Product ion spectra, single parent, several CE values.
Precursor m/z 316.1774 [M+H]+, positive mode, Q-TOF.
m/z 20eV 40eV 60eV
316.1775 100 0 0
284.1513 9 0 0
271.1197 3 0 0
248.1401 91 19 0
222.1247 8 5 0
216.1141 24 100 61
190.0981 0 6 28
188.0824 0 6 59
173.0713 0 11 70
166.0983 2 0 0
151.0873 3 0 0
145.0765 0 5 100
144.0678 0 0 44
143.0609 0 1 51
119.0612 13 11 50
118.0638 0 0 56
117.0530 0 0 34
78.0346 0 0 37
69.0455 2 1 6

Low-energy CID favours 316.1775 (C16H22N5O2+), whereas high-energy CID favours 145.0765 (C9H9N2+).
fragments	248.1401 C13H18N3O2+; 216.1141 C12H14N3O+; 190.0981 C10H12N3O+; 188.0824 C10H10N3O+; 173.0713 C10H9N2O+; 145.0765 C9H9N2+; 144.0678 C9H8N2+; 143.0609 C9H7N2+
formula	C16H21N5O2
smiles	CCNC(=O)c1ccc(N2CC(OC)CC2c2ncc[nH]2)nc1
